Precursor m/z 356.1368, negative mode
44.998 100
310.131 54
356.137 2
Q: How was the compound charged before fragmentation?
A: [M+HCOO]-
Q: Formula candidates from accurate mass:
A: C16H17N5O2 (+1.2 ppm), C12H22FNO7 (+1.8 ppm), C13H18FN5O3 (-2.5 ppm); 13 CHNOPSFCl formulas within 5 ppm
Q: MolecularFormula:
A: C16H17N5O2
Q: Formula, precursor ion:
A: C17H18N5O4-
Q: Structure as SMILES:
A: COc1ccc(CNC(=O)NCc2nnc3ccccn23)cc1
Q: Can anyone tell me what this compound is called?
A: 1-(4-methoxybenzyl)-3-([1,2,4]triazolo[4,3-a]pyridin-3-ylmethyl)urea
Q: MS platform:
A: Orbitrap ID-X
Q: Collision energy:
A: 15% (normalized)
